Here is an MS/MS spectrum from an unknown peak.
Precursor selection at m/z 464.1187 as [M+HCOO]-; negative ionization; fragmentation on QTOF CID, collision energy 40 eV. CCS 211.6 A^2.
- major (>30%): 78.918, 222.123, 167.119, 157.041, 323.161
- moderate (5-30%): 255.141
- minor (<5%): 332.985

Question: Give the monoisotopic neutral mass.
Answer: 419.1208
Question: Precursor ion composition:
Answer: C21H27BrN3O4-
Question: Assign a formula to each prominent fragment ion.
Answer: 222.123 C11H16N3O2-; 167.119 C9H15N2O-; 78.918 Br-
Question: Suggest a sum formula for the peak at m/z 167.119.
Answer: C9H15N2O-
Question: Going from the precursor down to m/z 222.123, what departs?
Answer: C10H11BrO2
Question: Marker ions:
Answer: 78.918 = bromide
Question: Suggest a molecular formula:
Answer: C20H26BrN3O2
Question: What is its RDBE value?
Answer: 9
Question: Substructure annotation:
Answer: amide, urea, benzene ring, piperidine, aryl bromide
Question: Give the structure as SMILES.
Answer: O=C(NCC1(c2cccc(Br)c2)CC1)NC1CCN(C(=O)C2CC2)CC1
